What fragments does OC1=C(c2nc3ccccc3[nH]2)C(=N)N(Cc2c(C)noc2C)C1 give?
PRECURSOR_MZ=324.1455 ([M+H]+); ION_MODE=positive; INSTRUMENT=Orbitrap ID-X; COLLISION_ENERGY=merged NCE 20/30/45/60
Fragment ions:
peak_mz: 68.0493; 110.0599; 145.0760; 158.0712; 170.0714; 198.0662; 215.0928; 324.1451
relative abundance: 65.3; 32.6; 4.3; 11.8; 7.9; 7.2; 58.5; 100.0
annotation: C4H6N+; C6H8NO+; C9H9N2+; C9H8N3+; C10H8N3+; C11H8N3O+; C11H11N4O+; C17H18N5O2+
